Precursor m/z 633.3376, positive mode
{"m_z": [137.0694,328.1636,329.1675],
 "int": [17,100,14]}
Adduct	[2M+Na]+
Formula	C16H23N3O3
Fragments	328.1636 C16H23N3NaO3+; 137.0694 C5H10N2NaO+
Groups	amide; methoxy; urea; benzene ring; pyrrolidine
Smiles	COc1ccc(C)cc1C(C)NC(=O)N1CCC(C(N)=O)C1
Name	N1-[1-(2-methoxy-5-methylphenyl)ethyl]pyrrolidine-1,3-dicarboxamide
Instrument	Bruker timsTOF Pro 2
Collision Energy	60 eV
Ccs	238.5
